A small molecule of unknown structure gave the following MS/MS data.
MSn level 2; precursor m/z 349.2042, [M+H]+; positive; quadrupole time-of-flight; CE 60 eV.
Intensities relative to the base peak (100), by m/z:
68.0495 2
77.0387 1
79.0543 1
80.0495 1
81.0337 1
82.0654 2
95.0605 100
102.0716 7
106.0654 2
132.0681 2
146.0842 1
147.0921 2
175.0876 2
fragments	102.0716 C5H9FN+; 95.0605 C5H7N2+
formula	C18H25FN4O2
smiles	CN(CC1CC(F)CN1Cc1ccnn1C)C(=O)CCc1ccoc1
